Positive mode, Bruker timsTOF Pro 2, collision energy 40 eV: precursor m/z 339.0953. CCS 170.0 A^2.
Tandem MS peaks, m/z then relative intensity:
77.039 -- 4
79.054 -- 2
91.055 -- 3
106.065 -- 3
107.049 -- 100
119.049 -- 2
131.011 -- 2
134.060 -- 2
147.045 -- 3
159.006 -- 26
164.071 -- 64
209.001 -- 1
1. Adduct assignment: [M+H]+
2. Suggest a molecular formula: C16H13F3N2O3
3. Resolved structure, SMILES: NC(=O)COc1cccc(CNC(=O)c2cc(F)c(F)c(F)c2)c1
